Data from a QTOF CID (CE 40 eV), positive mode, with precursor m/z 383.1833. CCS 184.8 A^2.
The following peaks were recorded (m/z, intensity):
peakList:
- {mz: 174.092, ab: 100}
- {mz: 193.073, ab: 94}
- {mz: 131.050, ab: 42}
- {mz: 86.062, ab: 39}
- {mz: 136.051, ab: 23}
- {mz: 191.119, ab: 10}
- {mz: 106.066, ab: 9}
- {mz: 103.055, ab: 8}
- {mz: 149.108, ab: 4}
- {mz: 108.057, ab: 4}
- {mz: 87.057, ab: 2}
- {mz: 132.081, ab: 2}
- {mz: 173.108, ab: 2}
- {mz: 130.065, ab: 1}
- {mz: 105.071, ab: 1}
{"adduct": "[M+H]+", "formula": "C19H22N6O3", "precursor_ion": "C19H23N6O3+", "fragments": "193.073 C8H9N4O2+, 191.119 C11H15N2O+, 174.092 C11H12NO+, 131.050 C9H7O+, 86.062 C4H8NO+", "rdbe": "12", "smiles": "Cn1c(=O)c2nc(CN3CCNC(=O)CC3c3ccccc3)[nH]c2n(C)c1=O", "name": "1,3-dimethyl-8-[(5-oxo-7-phenyl-1,4-diazepan-1-yl)methyl]-2,3,6,9-tetrahydro-1H-purine-2,6-dione"}
